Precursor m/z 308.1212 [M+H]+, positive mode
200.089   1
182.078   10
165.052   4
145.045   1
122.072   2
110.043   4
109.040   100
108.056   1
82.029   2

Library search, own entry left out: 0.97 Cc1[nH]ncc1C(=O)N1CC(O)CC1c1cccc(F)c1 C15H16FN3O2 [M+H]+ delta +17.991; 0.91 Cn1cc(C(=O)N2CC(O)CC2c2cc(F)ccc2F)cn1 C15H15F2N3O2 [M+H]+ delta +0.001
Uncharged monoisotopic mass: 307.1132
What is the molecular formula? C15H15F2N3O2
Annotate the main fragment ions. 182.078 C10H10F2N+; 165.052 C10H7F2+; 109.040 C5H5N2O+
Mass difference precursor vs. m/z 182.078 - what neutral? C5H6N2O2
Propose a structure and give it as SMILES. Cc1[nH]ncc1C(=O)N1CC(O)CC1c1cc(F)ccc1F
Which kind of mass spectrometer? Bruker timsTOF Pro 2
Energy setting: 40 eV
Collision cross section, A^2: 166.4
